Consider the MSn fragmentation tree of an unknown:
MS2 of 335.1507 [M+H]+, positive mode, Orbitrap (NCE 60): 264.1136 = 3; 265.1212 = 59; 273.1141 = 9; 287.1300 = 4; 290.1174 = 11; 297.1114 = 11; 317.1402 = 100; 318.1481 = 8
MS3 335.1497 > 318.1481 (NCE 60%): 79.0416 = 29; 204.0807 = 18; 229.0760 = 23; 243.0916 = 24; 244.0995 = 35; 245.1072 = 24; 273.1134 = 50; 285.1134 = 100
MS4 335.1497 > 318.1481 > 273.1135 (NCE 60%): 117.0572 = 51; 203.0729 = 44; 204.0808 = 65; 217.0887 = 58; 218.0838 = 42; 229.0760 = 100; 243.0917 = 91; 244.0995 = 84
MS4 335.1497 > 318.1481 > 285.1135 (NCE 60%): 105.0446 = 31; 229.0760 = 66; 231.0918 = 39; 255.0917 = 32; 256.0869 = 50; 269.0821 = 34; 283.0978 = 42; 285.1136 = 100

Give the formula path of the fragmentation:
C19H19N4O2+ -(HO)-> C19H18N4O+ -(C2H5O)-> C17H13N4+
C19H19N4O2+ -(HO)-> C19H18N4O+ -(CH5O)-> C18H13N4+
Q: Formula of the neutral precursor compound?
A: C19H18N4O2
Q: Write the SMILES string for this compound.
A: OCCn1cc(-c2ccc3c(c2)CCC3=NO)c(-c2ccncc2)n1
